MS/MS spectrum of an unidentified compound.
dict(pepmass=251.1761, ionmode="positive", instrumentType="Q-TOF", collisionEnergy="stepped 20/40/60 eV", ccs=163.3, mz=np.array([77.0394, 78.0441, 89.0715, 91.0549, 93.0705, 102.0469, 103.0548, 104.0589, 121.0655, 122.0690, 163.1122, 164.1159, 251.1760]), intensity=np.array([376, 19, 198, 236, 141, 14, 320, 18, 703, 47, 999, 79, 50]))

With [M+H]+ as the ion type, we get M = 251.1761 - 1.0073 = 250.1688.
The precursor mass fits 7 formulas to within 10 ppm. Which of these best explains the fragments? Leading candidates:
C11H23FN2O3 -1.8 ppm, 11%
C14H22N2O2 +2.8 ppm, 96%
C9H23ClN6 +6.2 ppm, 29%
C7H19FN8O +8.9 ppm, 71%
The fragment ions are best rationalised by C14H22N2O2 (delta +2.8 ppm, RDBE 5).
Interpretation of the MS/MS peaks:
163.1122 C11H15O+, loss of C3H8N2O
121.0655 C8H9O+, loss of C6H14N2O
103.0548 C8H7+, loss of C6H16N2O2
91.0549 C7H7+, loss of C7H16N2O2; benzyl/tropylium
77.0394 C6H5+, loss of C8H18N2O2; phenyl
Q: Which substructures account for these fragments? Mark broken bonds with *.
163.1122 *C(C)c1cccc(OC(C)C)c1
103.0548 *c1cccc(C(*)C)c1
77.0394 *c1cccc(*)c1
The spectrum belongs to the C14H22N2O2 compound CCNC(=O)NC(C)c1cccc(OC(C)C)c1.
A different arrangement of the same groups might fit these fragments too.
